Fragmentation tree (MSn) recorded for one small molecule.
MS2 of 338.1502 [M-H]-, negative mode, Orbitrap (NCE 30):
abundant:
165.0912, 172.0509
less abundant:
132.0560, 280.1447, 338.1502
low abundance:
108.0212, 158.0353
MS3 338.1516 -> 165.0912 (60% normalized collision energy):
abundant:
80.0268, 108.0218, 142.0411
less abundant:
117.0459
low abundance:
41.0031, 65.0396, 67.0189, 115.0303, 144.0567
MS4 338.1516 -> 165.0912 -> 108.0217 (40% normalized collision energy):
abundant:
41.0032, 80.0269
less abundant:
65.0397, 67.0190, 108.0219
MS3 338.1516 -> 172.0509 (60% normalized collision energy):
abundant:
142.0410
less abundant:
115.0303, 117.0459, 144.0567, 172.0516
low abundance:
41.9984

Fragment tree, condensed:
C19H20N3O3- -(C9H7N3O)-> C10H13O2- -(C4H9)-> C6H4O2-
C19H20N3O3- -(C10H14O2)-> C9H6N3O-
Based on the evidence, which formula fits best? C19H21N3O3
Structural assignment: CCCCOc1cccc(OCC(=O)Nc2nc3ccccc3[nH]2)c1
